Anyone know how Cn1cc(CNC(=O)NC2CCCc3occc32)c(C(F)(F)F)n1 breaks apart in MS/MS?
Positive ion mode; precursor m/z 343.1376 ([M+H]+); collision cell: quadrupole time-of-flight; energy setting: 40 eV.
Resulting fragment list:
MAJOR at m/z 121.065 [C8H9O+].
MODERATE at m/z 103.054 [C8H7+]	93.070 [C7H9+]	140.062 [C6H7FN3+]	151.048 [C5H6F3N2+]	91.055 [C7H7+]	77.038 [C6H5+].
MINOR at m/z 163.048 [C6H6F3N2+]	131.042	138.091 [C8H12NO+].
Collision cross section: 172.4
